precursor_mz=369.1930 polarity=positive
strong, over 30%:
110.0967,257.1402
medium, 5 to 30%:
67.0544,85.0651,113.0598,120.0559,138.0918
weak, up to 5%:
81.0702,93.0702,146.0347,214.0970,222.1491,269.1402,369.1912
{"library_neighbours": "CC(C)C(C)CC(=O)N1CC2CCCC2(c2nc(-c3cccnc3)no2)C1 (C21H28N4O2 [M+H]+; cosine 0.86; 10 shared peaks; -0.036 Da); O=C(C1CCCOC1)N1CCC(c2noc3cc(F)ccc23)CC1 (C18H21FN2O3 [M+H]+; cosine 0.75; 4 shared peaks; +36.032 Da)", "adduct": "[M+H]+", "neutral_mass": "368.1848", "candidate_formulas": "C20H24N4O3 (+2.4 ppm), C19H29ClN2O3 (-2.6 ppm), C17H28ClF3N2O (+4.1 ppm), C15H24F4N4O2 (+5.9 ppm), C13H21FN10O2 (+6.6 ppm); 58 CHNOPSFCl formulas within 10 ppm", "formula": "C20H24N4O3", "fragments": "257.1402 C14H17N4O+, 138.0918 C8H12NO+, 120.0559 C6H6N3+, 113.0598 C6H9O2+, 110.0967 C7H12N+, 85.0651 C5H9O+, 81.0702 C6H9+, 67.0544 C5H7+", "groups": "amide; pyridine; pyrrolidine", "smiles": "O=C(C1CCCOC1)N1CC2CCCC2(c2nc(-c3cccnc3)no2)C1", "instrument": "Bruker timsTOF Pro 2", "collision_energy": "40 eV", "ccs": "186.7"}
